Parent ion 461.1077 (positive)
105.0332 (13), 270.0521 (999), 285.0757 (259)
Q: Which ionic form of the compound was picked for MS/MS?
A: [M+H]+
Q: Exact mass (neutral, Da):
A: 460.1006
Q: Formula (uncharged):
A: C22H20O11
Q: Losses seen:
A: C6H8O6 (an anhydro-hexuronic acid) to 285.0757
Q: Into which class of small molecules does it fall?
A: Phenylpropanoids and polyketides > Flavonoids > Flavonoid glycosides
Q: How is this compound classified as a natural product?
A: Shikimates and Phenylpropanoids; Flavonoids
Q: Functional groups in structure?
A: carboxylic acid; phenol; alcohol; methoxy; glycoside; benzene ring
Q: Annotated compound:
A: Wogonoside
Q: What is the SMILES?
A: OC1C(O)C(Oc2cc(O)c3c(=O)cc(-c4ccccc4)oc3c2OC)OC(C(=O)O)C1O
Q: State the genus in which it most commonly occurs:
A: Scutellaria
Q: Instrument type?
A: Orbitrap ID-X
Q: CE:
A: NCE 60%
